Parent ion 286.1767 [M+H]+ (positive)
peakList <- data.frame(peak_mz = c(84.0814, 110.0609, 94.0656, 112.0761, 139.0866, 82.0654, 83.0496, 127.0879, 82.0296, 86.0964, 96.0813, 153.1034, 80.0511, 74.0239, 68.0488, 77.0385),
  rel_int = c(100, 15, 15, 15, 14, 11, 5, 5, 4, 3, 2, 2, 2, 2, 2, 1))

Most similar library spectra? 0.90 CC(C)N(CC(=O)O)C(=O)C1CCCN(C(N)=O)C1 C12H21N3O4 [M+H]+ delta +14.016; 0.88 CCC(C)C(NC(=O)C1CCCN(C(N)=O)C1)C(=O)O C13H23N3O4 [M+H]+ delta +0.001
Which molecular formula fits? C13H23N3O4
Peak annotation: 110.0609 C6H8NO+, 94.0656 C6H8N+, 84.0814 C5H10N+
Which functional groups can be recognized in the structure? carboxylic acid, amide, urea, piperidine
Can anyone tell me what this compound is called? (2S)-2-[(1-carbamoylpiperidin-3-yl)formamido]-4-methylpentanoic acid
Structure, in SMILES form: O=C(N)N1CCCC(C(=O)NC(CC(C)C)C(=O)O)C1
Instrument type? Bruker timsTOF Pro 2
CE: 60 eV
CCS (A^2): 168.7
